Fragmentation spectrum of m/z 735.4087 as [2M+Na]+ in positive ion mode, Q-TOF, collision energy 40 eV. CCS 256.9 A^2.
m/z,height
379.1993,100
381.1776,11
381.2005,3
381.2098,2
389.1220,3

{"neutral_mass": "356.2100", "formula": "C21H28N2O3", "fragments": "379.1993 C21H28N2NaO3+"}
